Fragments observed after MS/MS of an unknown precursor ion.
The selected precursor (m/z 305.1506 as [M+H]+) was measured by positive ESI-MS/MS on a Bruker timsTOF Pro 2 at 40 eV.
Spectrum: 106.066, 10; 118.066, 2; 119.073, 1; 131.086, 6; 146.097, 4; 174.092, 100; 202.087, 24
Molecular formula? C16H20N2O4. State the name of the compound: 2-{2-[4-(2-oxopyrrolidin-1-yl)phenyl]acetamido}butanoic acid. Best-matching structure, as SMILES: CCC(NC(=O)Cc1ccc(N2CCCC2=O)cc1)C(=O)O.
